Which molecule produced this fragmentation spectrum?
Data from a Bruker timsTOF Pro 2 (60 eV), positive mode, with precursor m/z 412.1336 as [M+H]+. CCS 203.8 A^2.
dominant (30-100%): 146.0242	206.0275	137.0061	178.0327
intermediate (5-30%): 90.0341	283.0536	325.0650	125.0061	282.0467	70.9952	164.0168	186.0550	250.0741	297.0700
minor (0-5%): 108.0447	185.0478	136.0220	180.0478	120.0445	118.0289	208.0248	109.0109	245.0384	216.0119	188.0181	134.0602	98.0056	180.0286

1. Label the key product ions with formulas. 283.0536 C15H11N2O2S+, 206.0275 C10H8NO2S+, 178.0327 C9H8NOS+, 146.0242 C8H4NO2+, 90.0341 C6H4N+
2. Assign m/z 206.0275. C10H8NO2S+
3. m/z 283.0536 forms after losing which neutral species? C6H11NO2
4. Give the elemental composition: C21H21N3O4S
5. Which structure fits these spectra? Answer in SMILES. Cc1ccc(-c2nc(C)c(C(=O)Nc3ccccc3C(=O)N3CCOCC3)s2)o1
6. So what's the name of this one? 4-methyl-2-(5-methylfuran-2-yl)-N-[2-(morpholine-4-carbonyl)phenyl]-1,3-thiazole-5-carboxamide
